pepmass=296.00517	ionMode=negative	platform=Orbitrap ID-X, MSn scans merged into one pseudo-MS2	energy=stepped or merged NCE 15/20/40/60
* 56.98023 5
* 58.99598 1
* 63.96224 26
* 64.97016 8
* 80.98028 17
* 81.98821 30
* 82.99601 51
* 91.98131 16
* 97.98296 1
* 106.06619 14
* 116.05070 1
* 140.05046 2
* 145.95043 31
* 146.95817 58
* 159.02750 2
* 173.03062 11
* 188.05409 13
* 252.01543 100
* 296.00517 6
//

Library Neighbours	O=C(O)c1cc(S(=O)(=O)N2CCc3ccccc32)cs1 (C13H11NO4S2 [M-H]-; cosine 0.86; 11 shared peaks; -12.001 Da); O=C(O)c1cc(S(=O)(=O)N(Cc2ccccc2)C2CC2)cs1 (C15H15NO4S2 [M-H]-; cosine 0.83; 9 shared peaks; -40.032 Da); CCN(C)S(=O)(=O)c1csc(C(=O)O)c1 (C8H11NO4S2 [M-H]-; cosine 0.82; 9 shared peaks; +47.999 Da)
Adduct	[M-H]-
Candidate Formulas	C14H10Cl2FNO (+0.3 ppm), C7H3F4N5O4 (+1.1 ppm), C12H11NO4S2 (-1.7 ppm), C10H11ClF2NO3P (-2.9 ppm); 24 CHNOPSFCl formulas within 5 ppm
Formula	C12H11NO4S2
Fragments	252.01543 C11H10NO2S2-; 146.95817 C4H3O2S2-; 82.99601 C4H3S-
Neutral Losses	CO2 (carbon dioxide) to 252.01543
Groups	carboxylic acid, aniline nitrogen, sulfonamide, benzene ring, thiophene
Smiles	CN(c1ccccc1)S(=O)(=O)c1csc(C(=O)O)c1
